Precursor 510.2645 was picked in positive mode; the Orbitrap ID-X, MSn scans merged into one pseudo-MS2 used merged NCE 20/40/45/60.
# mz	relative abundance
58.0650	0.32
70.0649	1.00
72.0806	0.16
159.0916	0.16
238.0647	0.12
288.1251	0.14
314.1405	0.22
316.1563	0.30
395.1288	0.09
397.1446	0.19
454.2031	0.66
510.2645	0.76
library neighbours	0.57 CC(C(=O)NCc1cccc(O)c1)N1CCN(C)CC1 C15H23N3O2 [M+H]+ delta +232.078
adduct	[M+H]+
candidate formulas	C26H35N7O2S (-0.1 ppm), C18H36F5N7O2S (+0.2 ppm), C25H37ClFN5O3 (+0.6 ppm), C20H40ClF4N5OS (-1.2 ppm); 102 CHNOPSFCl formulas within 5 ppm
formula	C26H35N7O2S
fragments	454.2031 C22H28N7O2S+; 70.0649 C4H8N+; 58.0650 C3H8N+
class	Piperazines
groups	tertiary amine; aniline nitrogen; sulfonamide; benzene ring; piperazine; pyrimidine
smiles	Cc1cnc(Nc2ccc(N3CCN(C)CC3)cc2)nc1Nc1cccc(S(=O)(=O)NC(C)(C)C)c1
